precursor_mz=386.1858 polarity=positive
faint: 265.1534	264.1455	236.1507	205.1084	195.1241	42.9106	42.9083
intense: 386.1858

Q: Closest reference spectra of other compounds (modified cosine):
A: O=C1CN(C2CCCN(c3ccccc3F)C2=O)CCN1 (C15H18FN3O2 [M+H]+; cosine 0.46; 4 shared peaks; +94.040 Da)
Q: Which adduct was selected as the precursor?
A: [M+H]+
Q: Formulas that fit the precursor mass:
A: C16H27N5O4S (+0.4 ppm), C24H23N3O2 (-1.3 ppm), C9H21F6N9O (+3.1 ppm), C21H24FN3O3 (-4.3 ppm), C12H26F2N7O3P (-4.6 ppm); 40 CHNOPSFCl formulas within 5 ppm
Q: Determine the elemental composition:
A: C16H27N5O4S
Q: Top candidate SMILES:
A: CCCCS(=O)(=O)N(C)CC(=O)NCc1nccc(N2CCOCC2)n1
Q: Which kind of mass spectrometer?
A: Orbitrap ID-X
Q: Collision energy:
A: NCE 20%
